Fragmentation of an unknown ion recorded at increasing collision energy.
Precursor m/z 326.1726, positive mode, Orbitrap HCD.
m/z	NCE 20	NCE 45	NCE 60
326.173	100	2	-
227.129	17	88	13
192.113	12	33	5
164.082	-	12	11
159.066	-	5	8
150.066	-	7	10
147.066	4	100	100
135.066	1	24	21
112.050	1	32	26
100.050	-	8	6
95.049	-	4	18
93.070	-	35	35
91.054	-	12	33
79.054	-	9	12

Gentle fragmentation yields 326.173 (C16H20N7O+) as the main ion, while stronger fragmentation makes 147.066 (C7H7N4+) the main ion.
So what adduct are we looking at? [M+H]+
Fragment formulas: 227.129 C13H15N4+; 192.113 C10H14N3O+; 164.082 C8H10N3O+; 147.066 C7H7N4+; 135.066 C6H7N4+; 112.050 C4H6N3O+; 93.070 C7H9+; 91.054 C7H7+
So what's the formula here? C16H19N7O
Canonical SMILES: Cn1c(C2C(C3CC3)CCN2c2ncnn3cccc23)n[nH]c1=O
